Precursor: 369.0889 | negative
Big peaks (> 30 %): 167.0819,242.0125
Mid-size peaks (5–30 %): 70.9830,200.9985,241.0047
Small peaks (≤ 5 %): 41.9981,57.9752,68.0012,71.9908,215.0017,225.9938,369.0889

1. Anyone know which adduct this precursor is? [M-H]-
2. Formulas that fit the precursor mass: C17H17F3N2O2S (-0.3 ppm), C19H15FN2O5 (-0.9 ppm), C22H14N2O4 (+2.2 ppm), C20H11FN6O (-4.5 ppm); 69 CHNOPSFCl formulas within 5 ppm
3. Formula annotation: C17H17F3N2O2S
4. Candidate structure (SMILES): CC1(C(=O)Nc2nc(-c3cccc(C(F)(F)F)c3)cs2)CCOCC1
5. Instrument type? Orbitrap ID-X
6. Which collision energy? 60% (normalized)
